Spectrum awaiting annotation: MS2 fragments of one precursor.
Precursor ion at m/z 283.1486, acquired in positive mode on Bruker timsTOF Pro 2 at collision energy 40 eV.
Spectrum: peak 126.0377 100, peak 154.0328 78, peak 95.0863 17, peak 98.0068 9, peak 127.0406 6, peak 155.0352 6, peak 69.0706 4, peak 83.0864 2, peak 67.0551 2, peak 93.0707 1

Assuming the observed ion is [M+H]+, M is 283.1486 - 1.0073 = 282.1413 Da.
Elemental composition C14H22N2O2S (+4.0 ppm, RDBE 5), picked from 22 formulas within 10 ppm.
Subformula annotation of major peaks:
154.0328 C7H8NOS+, loss of C7H15NO
126.0377 C6H8NS+, loss of C8H15NO2
98.0068 C4H4NS+, loss of C10H19NO2
95.0863 C7H11+, loss of C7H12N2O2S
69.0706 C5H9+, loss of C9H14N2O2S
Each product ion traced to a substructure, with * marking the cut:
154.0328 *C(=O)CCCc1nccs1
126.0377 *CCCc1nccs1
98.0068 *Cc1nccs1
The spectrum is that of N-(2,2-dimethyloxan-4-yl)-4-(1,3-thiazol-2-yl)butanamide, C14H22N2O2S, SMILES CC1(C)CC(NC(=O)CCCc2nccs2)CCO1.
